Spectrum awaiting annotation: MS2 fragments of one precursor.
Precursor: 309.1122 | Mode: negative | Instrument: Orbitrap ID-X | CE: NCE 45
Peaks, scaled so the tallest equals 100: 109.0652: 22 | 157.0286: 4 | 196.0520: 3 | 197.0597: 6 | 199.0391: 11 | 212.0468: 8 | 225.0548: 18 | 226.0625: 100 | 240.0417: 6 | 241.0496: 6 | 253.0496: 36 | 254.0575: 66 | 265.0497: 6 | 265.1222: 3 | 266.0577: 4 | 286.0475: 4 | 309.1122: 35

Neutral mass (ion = [M-H]-): 309.1122 + 1.0073 = 310.1195 Da.
5 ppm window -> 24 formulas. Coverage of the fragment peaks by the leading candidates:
C11H22N2O6S -1.2 ppm, 94%
C7H18F4N6OS -1.3 ppm, 77%
C17H20F2OS -2.6 ppm, 93%
C19H18O4 -3.3 ppm, 99%
C19H18O4 is favoured by the fragmentation data (-3.3 ppm; RDBE 11).
Key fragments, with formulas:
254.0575 C15H10O4-, loss of C4H7
253.0496 C15H9O4-, loss of butene (C4H8)
240.0417 C14H8O4-, loss of C5H9
226.0625 C14H10O3-, loss of C5H7O
225.0548 C14H9O3-, loss of C5H8O
212.0468 C13H8O3-, loss of C6H9O
197.0597 C13H9O2-, loss of C6H8O2
Substructures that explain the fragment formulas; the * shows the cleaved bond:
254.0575 *Cc1c(O)cc(-c2cc3ccc(O)cc3o2)cc1O
253.0496 *Cc1c(O)cc(-c2cc3ccc(O)cc3o2)cc1O
240.0417 *c1c(O)cc(-c2cc3ccc(O)cc3o2)cc1O
These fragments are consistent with Moracin C, C19H18O4 (CC(C)=CCc1c(O)cc(-c2cc3ccc(O)cc3o2)cc1O).
Primary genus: Morus
